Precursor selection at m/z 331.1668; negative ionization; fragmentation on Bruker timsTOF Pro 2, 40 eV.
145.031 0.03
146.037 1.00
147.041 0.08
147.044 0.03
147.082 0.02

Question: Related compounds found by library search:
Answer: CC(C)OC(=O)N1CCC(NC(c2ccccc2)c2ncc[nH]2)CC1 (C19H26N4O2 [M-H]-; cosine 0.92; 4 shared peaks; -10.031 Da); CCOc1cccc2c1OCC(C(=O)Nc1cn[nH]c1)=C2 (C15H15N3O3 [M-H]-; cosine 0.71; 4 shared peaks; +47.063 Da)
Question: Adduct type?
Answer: [M-H]-
Question: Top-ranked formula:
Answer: C18H24N2O4
Question: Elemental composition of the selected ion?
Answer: C18H23N2O4-
Question: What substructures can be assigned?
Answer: amide; tertiary amine; benzene ring; morpholine
Question: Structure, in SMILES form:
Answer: CCOc1ccc2c(c1)C=C(C(=O)NCCN1CCOCC1)CO2
